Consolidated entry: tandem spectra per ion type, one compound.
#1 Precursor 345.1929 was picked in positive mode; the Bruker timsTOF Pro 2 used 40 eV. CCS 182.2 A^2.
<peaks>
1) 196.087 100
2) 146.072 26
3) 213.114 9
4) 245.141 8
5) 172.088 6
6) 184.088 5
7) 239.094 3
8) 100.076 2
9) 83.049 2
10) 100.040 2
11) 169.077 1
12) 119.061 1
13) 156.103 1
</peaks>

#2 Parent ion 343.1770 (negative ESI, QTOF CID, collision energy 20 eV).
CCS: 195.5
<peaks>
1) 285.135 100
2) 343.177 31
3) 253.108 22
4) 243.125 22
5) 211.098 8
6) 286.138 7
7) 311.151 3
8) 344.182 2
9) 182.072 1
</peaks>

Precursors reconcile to 344.1856 from 345.1929 as [M+H]+; 344.1843 from 343.1770 as [M-H]-.
{"formula": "C18H24N4O3", "fragments": "from the [M+H]+ precursor, 245.141 C13H17N4O+, 213.114 C12H13N4+, 196.087 C12H10N3+, 172.088 C10H10N3+, 146.072 C8H8N3+", "smiles": "COC1CC(c2nc(-c3cccnc3)c[nH]2)N(C(=O)CC(C)(C)O)C1", "name": "3-hydroxy-1-[(2S,4R)-4-methoxy-2-[4-(pyridin-3-yl)-1H-imidazol-2-yl]pyrrolidin-1-yl]-3-methylbutan-1-one"}
